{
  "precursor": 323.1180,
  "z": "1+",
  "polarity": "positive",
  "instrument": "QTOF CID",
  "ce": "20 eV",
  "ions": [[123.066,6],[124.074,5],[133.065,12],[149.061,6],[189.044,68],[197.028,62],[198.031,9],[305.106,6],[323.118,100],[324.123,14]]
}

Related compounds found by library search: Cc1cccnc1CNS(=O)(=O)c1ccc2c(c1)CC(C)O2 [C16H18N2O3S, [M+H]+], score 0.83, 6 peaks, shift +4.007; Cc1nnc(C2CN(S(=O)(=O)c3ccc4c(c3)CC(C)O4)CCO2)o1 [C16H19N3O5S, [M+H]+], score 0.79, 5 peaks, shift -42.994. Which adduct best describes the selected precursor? [M+H]+. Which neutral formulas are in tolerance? C14H18N4O3S (+2.4 ppm), C9H16F2N8OS (-8.9 ppm), C12H23ClF3O2P (+9.6 ppm); 62 CHNOPSFCl formulas within 10 ppm. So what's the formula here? C14H18N4O3S. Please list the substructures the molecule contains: sulfonamide, benzene ring. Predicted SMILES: CC1Cc2cc(S(=O)(=O)NCCc3ncnn3C)ccc2O1.
